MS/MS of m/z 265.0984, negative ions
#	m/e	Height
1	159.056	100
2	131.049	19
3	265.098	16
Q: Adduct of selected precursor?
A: [M-H]-
Q: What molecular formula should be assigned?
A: C16H14N2O2
Q: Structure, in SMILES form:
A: O=C(Cc1cc2ccccc2o1)NCc1ccncc1
Q: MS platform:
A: Bruker timsTOF Pro 2
Q: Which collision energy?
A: 20 eV
Q: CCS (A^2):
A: 160.6
